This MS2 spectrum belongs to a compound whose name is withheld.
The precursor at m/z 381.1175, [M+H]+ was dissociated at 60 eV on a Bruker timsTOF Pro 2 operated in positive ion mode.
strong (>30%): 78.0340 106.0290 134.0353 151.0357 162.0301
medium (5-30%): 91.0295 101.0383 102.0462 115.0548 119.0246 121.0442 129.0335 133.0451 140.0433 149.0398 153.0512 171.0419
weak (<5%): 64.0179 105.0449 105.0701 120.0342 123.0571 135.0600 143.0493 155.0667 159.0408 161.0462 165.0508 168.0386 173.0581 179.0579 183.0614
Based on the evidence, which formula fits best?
C17H15F3N4O3
Predicted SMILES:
COCC(NC(=O)c1ccc2n[nH]c(=O)n2c1)c1cccc(C(F)(F)F)c1
Which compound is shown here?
N-{2-methoxy-1-[3-(trifluoromethyl)phenyl]ethyl}-3-oxo-2H,3H-[1,2,4]triazolo[4,3-a]pyridine-6-carboxamide
